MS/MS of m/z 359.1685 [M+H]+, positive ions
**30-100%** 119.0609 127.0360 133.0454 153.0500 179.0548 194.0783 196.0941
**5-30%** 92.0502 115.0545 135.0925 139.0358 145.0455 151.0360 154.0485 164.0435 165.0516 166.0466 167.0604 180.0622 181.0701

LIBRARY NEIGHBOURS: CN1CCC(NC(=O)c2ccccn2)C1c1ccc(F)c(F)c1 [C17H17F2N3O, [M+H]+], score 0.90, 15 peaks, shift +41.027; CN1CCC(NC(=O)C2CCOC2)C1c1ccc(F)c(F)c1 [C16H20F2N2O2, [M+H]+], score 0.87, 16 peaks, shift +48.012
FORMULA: C19H20F2N4O
PRECURSOR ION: C19H21F2N4O+
RDBE: 11
SMILES: CN1CCC(NC(=O)c2ccnc(C3CC3)n2)C1c1ccc(F)c(F)c1
INSTRUMENT: Bruker timsTOF Pro 2
COLLISION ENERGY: 60 eV
CCS: 191.3
